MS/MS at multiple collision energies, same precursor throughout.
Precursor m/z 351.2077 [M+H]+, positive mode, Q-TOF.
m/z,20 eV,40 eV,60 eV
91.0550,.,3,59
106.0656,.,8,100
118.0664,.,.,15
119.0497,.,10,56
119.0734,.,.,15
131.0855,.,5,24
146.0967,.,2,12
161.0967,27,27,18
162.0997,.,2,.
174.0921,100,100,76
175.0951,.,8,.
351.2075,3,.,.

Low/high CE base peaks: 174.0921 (C11H12NO+) / 106.0656 (C7H8N+).
Note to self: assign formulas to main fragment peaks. 174.0921 C11H12NO+; 161.0967 C11H13O+; 146.0967 C10H12N+; 131.0855 C10H11+; 119.0734 C8H9N+; 119.0497 C8H7O+; 118.0664 C8H8N+; 106.0656 C7H8N+
Elemental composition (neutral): C22H26N2O2
Resolved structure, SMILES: CC1(C)Cc2cccc(CNCc3ccc(N4CCCC4=O)cc3)c2O1
